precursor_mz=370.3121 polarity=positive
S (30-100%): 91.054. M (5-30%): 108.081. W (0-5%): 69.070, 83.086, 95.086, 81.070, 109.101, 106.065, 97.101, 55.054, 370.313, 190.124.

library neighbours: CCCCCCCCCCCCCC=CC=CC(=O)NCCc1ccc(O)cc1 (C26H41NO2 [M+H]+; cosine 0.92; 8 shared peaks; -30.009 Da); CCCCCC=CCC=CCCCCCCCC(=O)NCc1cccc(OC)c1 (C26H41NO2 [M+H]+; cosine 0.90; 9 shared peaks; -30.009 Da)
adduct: [M+H]+
neutral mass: 369.3032
candidate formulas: C22H40FNO2 (+1.4 ppm), C25H39NO (+4.5 ppm), C22H43NOS (-4.6 ppm)
formula: C25H39NO
precursor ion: C25H40NO+
diagnostic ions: 91.054 = benzyl/tropylium
rdbe: 7
class: Lipids and lipid-like molecules > Fatty Acyls
np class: Fatty acids; Fatty amides; N-acyl amines
groups: amide; benzene ring; long alkyl chain
smiles: C(=CCCCCC)CC=CCCCCCCCC(=O)NCc1ccccc1
name: N-Benzyl Linoleamide
reported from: Lepidium meyenii, Heliopsis helianthoides
instrument: Orbitrap ID-X
collision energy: NCE 30
